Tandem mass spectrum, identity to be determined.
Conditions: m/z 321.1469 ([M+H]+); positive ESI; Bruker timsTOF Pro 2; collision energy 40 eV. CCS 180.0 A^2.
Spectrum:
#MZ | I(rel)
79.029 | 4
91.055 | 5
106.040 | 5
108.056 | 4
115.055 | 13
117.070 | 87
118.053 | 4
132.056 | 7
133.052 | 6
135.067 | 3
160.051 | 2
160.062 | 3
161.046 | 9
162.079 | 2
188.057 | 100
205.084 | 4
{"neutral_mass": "320.1386", "precursor_ion": "C17H17N6O+", "fragments": "188.057 C8H6N5O+; 117.070 C9H9+; 115.055 C9H7+", "diagnostic_ions": "91.055 = benzyl/tropylium", "formula": "C17H16N6O", "rdbe": "13", "smiles": "O=C(Nc1cnn(-c2ncccn2)c1)NC1CCc2ccccc21"}
